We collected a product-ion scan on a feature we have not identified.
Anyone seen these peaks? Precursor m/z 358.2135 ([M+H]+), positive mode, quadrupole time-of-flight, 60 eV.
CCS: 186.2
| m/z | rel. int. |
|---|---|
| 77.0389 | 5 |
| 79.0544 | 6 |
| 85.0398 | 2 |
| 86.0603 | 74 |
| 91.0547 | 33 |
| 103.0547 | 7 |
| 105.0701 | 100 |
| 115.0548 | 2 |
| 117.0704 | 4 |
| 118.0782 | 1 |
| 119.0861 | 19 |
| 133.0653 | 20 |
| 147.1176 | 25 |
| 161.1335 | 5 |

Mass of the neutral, [M+H]+ basis: 358.2135 - 1.0073 = 357.2062 Da
Mass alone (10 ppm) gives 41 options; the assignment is C20H27N3O3, error +2.7 ppm, RDBE 9.
Reading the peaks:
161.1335 C12H17+, loss of C8H11N3O3
147.1176 C11H15+, loss of C9H13N3O3
133.0653 C9H9O+, loss of C11H19N3O2
119.0861 C9H11+, loss of C11H17N3O3
105.0701 C8H9+, loss of C12H19N3O3
103.0547 C8H7+, loss of C12H21N3O3
91.0547 C7H7+, loss of C13H21N3O3; benzyl/tropylium
86.0603 C4H8NO+, loss of C16H20N2O2
79.0544 C6H7+, loss of C14H21N3O3
Pieces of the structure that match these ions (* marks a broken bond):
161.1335 *CCc1ccc(CC(C)C)cc1
147.1176 *Cc1ccc(CC(C)C)cc1
133.0653 *C(=O)CCc1ccc(*)cc1
86.0603 *C1COCCN1*
ID: Cc1noc(C2COCCN2C(=O)CCc2ccc(CC(C)C)cc2)n1  FORMULA: C20H27N3O3
